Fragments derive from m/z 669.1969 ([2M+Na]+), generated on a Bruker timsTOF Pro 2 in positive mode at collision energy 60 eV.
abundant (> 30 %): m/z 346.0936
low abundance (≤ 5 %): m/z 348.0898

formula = C15H18ClN3O3
